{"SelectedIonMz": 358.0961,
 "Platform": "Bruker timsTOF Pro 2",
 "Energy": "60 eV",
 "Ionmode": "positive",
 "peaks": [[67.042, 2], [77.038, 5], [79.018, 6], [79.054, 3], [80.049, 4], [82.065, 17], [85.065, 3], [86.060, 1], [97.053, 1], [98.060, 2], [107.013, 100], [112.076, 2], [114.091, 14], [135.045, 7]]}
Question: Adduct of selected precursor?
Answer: [M+H]+
Question: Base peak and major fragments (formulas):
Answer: 114.091 C6H12NO+, 107.013 C6H3O2+, 82.065 C5H8N+
Question: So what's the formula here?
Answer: C15H19NO7S
Question: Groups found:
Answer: carboxylic acid; methoxy; sulfonamide; benzene ring; pyrrolidine
Question: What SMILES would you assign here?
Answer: C1COc2cccc(S(=O)(=O)N3CCCC3(COC)C(=O)O)c2O1
